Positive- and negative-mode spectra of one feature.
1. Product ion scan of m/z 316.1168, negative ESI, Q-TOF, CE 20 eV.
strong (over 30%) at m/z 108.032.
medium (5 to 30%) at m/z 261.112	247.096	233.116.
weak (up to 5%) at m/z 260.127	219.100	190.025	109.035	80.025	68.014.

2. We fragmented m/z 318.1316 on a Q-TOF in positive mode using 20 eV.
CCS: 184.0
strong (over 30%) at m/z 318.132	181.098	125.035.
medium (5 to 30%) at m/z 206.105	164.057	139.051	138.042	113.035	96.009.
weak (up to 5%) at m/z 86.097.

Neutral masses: 317.1241 from 316.1168 as [M-H]-, 317.1243 from 318.1316 as [M+H]+.
formula: C13H15N7O3
fragments: from the [M-H]- precursor, 247.096 C10H11N6O2-; 233.116 C10H13N6O-; 108.032 C3H2N5-
smiles: CC(C)CC(NC(=O)c1ccon1)c1nc(-c2nnc[nH]2)no1
